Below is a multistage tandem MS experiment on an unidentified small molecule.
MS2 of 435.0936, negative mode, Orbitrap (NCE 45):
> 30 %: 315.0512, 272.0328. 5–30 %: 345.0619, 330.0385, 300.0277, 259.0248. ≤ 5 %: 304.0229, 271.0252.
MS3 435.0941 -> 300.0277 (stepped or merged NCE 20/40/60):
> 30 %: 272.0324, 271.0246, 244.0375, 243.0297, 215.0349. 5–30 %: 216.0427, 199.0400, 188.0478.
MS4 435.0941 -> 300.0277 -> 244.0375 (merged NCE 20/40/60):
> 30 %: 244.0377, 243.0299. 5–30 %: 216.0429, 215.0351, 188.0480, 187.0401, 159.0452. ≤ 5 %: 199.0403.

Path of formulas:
C20H19O11- -(C5H11O4)-> C15H8O7- -(C2O2)-> C13H8O5-
Question: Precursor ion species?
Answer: [M-H]-
Question: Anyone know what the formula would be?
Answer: C20H20O11
Question: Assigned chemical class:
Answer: Benzopyrans
Question: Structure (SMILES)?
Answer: COc1cc2c(=O)c3c(O)c(C4OC(CO)C(O)C(O)C4O)c(O)cc3oc2cc1O
Question: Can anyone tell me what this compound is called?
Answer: 7-O-Methylmangiferin
